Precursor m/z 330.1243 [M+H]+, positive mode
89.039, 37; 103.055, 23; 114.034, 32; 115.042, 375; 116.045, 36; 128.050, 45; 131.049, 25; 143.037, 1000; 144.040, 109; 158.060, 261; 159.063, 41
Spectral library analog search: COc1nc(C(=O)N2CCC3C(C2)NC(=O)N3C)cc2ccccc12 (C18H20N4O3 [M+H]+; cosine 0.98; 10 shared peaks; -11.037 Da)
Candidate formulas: C20H15N3O2 (+1.8 ppm), C10H21F2N5OS2 (+4.5 ppm), C9H23N5O4S2 (-6.4 ppm), C15H13F2N7 (-9.2 ppm), C17H16F5N (-9.9 ppm); 56 CHNOPSFCl formulas within 10 ppm
Formula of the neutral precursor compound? C20H15N3O2
What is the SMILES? COc1nc(C(=O)Nc2ccc3ccccc3n2)cc2ccccc12
What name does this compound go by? 1-methoxy-N-(quinolin-2-yl)isoquinoline-3-carboxamide
Instrument: Bruker timsTOF Pro 2
Collision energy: 60 eV
Collision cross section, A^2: 175.8
